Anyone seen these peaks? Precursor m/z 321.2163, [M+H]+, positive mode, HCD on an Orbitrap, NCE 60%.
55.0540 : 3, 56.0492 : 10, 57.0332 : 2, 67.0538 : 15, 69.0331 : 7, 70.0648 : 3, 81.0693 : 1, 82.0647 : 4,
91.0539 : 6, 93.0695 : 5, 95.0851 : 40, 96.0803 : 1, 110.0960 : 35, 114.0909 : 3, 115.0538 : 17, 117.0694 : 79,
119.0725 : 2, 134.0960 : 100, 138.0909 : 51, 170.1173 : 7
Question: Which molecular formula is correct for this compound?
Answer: C18H28N2O3
Question: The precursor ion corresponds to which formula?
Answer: C18H29N2O3+
Question: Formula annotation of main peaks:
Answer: 138.0909 C8H12NO+, 134.0960 C9H12N+, 117.0694 C9H9+
Question: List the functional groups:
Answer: amide, alcohol, methoxy, secondary amine, benzene ring, pyrrolidine
Question: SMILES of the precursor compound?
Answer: COC(C1CCCN1)C(C)C(=O)NC(C)C(O)c1ccccc1
Question: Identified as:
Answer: Dap-NE
